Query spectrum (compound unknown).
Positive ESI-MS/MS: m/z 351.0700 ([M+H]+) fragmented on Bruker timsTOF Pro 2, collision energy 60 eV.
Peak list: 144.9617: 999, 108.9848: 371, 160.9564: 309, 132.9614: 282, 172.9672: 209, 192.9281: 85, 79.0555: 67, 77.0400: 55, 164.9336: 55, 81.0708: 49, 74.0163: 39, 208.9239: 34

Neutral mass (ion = [M+H]+): 351.0700 - 1.0073 = 350.0627 Da.
formula_candidates=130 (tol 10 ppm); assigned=C14H20Cl2N2O2S; error=+1.3 ppm; rdbe=5
Peak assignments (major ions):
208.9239 C6H3Cl2O2S+, loss of C8H18N2
192.9281 C6H3Cl2OS+, loss of C8H18N2O
164.9336 C5H3Cl2S+, loss of C9H18N2O2
81.0708 C6H9+, loss of C8H12Cl2N2O2S
79.0555 C6H7+, loss of C8H14Cl2N2O2S
77.0400 C6H5+, loss of C8H16Cl2N2O2S; phenyl
74.0163 C6H2+, loss of C8H19Cl2N2O2S
Possible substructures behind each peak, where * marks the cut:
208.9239 *S(=O)(=O)c1c(Cl)cccc1Cl
81.0708 *CC1(*)CCCC1
79.0555 *CC1(*)CCCC1
Final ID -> CN(C)C1(CNS(=O)(=O)c2c(Cl)cccc2Cl)CCCC1 | C14H20Cl2N2O2S
